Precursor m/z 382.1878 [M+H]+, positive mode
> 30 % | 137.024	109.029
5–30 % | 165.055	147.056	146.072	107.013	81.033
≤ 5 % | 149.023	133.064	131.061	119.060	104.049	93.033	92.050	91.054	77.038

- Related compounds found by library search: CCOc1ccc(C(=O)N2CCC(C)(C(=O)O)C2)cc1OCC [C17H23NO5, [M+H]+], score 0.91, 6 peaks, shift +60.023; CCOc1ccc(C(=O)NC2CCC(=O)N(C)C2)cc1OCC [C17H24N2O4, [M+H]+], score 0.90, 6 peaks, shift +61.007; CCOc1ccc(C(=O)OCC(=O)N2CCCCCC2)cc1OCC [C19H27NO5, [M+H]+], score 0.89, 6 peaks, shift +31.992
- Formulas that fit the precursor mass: C20H23N5O3 (+1.1 ppm), C15H32ClN5S2 (+4.6 ppm), C14H28ClN5O5 (+6.9 ppm), C14H27F4NO6 (+8.1 ppm); 59 CHNOPSFCl formulas within 10 ppm
- Give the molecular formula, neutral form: C20H23N5O3
- Give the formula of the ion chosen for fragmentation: C20H24N5O3+
- Which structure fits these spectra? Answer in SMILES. c1(C(=O)Nc2cc(-n3cnnn3)ccc2C)ccc(OCCC)c(OCC)c1
- MS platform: Bruker timsTOF Pro 2
- Collision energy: 60 eV
- CCS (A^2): 211.6
